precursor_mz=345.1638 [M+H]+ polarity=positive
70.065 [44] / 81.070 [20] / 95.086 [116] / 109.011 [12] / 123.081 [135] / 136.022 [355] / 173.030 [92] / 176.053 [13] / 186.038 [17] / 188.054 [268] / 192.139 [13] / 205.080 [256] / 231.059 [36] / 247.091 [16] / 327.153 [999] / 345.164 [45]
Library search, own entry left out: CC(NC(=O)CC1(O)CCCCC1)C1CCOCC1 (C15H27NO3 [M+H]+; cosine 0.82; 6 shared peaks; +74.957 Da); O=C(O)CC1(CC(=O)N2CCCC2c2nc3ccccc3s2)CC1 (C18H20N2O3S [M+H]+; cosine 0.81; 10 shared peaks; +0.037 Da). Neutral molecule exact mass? 344.1558. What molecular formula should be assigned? C19H24N2O2S. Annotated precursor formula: C19H25N2O2S+. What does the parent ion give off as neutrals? H2O (water) to 327.153. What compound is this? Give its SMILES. O=C(CC1(O)CCCCC1)N1CCCC1c1nc2ccccc2s1. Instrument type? Bruker timsTOF Pro 2. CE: stepped 20/40/60 eV. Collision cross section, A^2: 179.3.
